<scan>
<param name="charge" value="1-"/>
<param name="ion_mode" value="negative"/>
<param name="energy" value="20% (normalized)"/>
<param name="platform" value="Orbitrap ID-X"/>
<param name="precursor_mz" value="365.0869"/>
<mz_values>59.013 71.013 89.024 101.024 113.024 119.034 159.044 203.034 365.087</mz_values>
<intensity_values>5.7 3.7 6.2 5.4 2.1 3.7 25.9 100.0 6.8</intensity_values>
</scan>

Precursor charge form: [M-H]-. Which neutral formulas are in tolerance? C12H12F2N10S (+1.8 ppm), C17H18O9 (-2.5 ppm), C13H23ClN4O2S2 (-2.5 ppm); 74 CHNOPSFCl formulas within 5 ppm. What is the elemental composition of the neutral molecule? C17H18O9. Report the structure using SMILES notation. O=C(O)C=Cc1cc2ccoc2cc1OC1OC(CO)C(O)C(O)C1O. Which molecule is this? Psoralenoside. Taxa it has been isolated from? Cullen corylifolium, Cullen plicatum.
